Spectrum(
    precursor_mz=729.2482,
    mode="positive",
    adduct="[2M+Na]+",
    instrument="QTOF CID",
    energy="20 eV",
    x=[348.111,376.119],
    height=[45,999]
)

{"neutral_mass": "353.1288", "formula": "C18H16FN5O2"}
